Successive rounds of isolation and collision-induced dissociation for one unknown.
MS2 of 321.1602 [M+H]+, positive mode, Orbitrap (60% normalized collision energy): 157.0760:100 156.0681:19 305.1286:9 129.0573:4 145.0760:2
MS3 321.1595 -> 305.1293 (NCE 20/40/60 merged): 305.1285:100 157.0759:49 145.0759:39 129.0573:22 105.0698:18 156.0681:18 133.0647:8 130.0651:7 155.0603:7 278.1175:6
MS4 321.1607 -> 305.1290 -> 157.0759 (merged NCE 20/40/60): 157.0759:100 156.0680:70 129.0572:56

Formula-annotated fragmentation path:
C20H21N2O2+ -(CH4)-> C19H17N2O2+ -(C9H8O2)-> C10H9N2+
Question: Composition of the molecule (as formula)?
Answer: C20H20N2O2
Question: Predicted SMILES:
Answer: COc1cc2c(cc1OC)CN(c1ccnc3ccccc13)CC2
